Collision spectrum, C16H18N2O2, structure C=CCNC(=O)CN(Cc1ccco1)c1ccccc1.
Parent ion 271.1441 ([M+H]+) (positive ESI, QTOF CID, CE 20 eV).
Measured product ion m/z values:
strong (>30%): 130.065 [C9H8N+] 215.118 [C13H15N2O+] 227.118 [C14H15N2O+] 253.134 [C16H17N2O+]
medium (5-30%): 81.034 [C5H5O+] 106.065 [C7H8N+] 144.081 [C10H10N+] 168.081 [C12H10N+] 170.096 [C12H12N+] 186.089 271.144 [C16H19N2O2+]
weak (<5%): 190.110 [C11H14N2O+] 191.118 [C11H15N2O+]
